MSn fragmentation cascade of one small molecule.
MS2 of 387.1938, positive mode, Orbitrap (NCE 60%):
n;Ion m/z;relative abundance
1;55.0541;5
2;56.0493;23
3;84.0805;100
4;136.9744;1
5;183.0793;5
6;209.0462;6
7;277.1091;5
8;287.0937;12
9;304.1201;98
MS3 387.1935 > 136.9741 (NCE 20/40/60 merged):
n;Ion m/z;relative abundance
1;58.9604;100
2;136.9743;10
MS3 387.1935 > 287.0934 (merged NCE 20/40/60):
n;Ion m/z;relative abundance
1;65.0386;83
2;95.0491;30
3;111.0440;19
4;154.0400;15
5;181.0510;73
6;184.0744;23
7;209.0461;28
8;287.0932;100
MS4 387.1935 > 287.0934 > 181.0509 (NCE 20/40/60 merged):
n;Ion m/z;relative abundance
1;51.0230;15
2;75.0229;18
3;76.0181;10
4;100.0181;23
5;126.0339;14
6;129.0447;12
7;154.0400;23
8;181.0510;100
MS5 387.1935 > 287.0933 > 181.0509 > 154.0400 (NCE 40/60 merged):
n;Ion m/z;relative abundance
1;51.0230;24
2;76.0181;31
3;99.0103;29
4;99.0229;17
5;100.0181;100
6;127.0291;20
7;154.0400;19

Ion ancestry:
C22H23N6O+ -(C5H12N2)-> C17H11N4O+ -(C7H6O)-> C10H5N4+ -(CHN)-> C9H4N3+
Adduct	[M+H]+
Formula	C22H22N6O
Smiles	Nc1ncnc2c1c(-c1ccc(Oc3ccccc3)cc1)nn2C1CCCNC1
Name	Btk inhibitor 1
